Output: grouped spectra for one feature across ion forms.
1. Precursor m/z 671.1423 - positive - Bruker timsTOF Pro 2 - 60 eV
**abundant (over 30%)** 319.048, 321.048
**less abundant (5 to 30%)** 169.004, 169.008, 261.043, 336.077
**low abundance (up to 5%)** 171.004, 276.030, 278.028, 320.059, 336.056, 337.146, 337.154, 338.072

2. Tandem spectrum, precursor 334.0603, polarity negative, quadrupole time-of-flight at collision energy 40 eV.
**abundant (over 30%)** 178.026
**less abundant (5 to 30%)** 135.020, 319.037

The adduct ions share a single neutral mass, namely 335.0675 from 671.1423 as [2M+H]+; 335.0676 from 334.0603 as [M-H]-.
Which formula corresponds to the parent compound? C15H14ClN3O4
Identify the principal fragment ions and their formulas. from the [2M+H]+ precursor, 319.048 C15H12ClN2O4+; 261.043 C13H10ClN2O2+
Structure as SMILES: COc1cc(Cl)cc(C(=O)Nc2cnc(OC)c(C(N)=O)c2)c1
